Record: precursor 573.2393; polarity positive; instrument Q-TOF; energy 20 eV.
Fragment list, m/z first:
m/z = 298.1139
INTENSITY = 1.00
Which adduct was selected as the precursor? [2M+Na]+. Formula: C12H16F3N3O.
